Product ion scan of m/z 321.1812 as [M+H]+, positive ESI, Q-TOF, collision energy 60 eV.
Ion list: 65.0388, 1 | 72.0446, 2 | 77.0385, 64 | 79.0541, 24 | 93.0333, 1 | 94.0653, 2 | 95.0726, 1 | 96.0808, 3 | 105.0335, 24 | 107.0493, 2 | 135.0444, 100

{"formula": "C17H24N2O4", "smiles": "OC1(CC(=O)N(C)C)CCCN(Cc2cccc3c2OCO3)C1"}
